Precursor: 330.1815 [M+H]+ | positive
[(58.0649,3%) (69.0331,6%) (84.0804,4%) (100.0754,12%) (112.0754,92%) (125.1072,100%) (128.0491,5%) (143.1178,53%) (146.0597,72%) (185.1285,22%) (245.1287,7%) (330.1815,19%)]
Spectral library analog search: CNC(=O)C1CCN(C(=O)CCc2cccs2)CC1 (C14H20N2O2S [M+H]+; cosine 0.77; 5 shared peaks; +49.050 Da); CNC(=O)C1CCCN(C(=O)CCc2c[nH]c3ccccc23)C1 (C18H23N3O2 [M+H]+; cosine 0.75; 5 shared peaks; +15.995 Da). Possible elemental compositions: C9H25FN7O3P (+0.5 ppm), C18H23N3O3 (+0.9 ppm), C13H24ClN7O (+3.5 ppm); 18 CHNOPSFCl formulas within 5 ppm. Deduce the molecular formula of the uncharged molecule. C18H23N3O3. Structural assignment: CN(CCN1CCCC1=O)C(=O)CC1CC(=O)Nc2ccccc21. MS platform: Orbitrap ID-X. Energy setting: stepped or merged NCE 20/30/60.
